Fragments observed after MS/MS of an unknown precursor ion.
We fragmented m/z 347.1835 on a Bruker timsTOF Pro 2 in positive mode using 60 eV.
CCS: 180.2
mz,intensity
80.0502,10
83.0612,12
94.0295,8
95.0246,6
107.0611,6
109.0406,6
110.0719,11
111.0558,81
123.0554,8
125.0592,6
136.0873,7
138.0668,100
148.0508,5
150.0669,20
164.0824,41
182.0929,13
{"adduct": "[M+H]+", "formula": "C16H22N6O3", "name": "3-({[4-(6-ethoxypyrimidin-4-yl)morpholin-2-yl]methyl}amino)-1-methyl-1,2-dihydropyrazin-2-one", "smiles": "CCOc1cc(N2CCOC(CNc3nccn(C)c3=O)C2)ncn1"}
